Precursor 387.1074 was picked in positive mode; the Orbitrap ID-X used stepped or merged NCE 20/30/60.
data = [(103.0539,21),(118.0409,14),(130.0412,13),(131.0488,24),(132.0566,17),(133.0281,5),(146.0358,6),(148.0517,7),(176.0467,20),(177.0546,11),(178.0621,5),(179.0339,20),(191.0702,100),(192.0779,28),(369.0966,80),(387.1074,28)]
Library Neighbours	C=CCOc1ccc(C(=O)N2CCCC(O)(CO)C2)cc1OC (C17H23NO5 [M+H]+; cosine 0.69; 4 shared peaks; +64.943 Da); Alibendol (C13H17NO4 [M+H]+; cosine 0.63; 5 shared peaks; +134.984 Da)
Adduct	[M+H]+
Formula	C20H18O8
Neutral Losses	H2O (water) to 369.0966
Groups	phenol; alcohol; methoxy; benzene ring
Smiles	COc1cc(C2Oc3cc4oc(=O)ccc4cc3OC2CO)cc(OC)c1O
Name	Moluccanin
Reported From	Aleurites moluccanus
